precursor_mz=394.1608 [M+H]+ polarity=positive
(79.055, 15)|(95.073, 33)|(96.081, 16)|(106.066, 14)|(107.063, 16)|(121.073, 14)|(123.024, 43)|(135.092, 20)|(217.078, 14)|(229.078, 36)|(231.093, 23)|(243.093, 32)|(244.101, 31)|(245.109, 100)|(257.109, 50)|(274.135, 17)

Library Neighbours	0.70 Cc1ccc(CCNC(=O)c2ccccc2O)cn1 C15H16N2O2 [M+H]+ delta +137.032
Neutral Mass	393.1522
Formula	C19H24FN3O3S
Smiles	CCCCS(=O)(=O)N1CCC2(CC1)CC2c1nnc(-c2cccc(F)c2)o1
Name	6-(butane-1-sulfonyl)-1-[5-(3-fluorophenyl)-1,3,4-oxadiazol-2-yl]-6-azaspiro[2.5]octane
Instrument	Bruker timsTOF Pro 2
Collision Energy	40 eV
Ccs	191.9
